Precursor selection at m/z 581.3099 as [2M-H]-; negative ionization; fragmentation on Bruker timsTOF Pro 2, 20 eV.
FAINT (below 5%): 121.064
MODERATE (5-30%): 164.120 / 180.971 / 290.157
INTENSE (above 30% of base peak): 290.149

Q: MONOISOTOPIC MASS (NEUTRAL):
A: 291.1583
Q: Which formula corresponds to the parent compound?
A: C15H21N3O3
Q: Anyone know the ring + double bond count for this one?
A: 7
Q: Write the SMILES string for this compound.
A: O=C(NC1CCCC1N1CCC(O)C1)c1cncc(O)c1
